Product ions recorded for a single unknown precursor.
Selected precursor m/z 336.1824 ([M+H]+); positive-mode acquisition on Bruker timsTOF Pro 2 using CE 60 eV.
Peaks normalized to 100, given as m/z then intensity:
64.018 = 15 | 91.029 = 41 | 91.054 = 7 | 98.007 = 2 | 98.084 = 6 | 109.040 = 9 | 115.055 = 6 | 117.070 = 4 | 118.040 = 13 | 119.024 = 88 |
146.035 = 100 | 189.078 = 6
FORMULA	C19H21N5O
SMILES	CN1CCN(C(=O)c2ccc3nncn3c2)C(Cc2ccccc2)C1
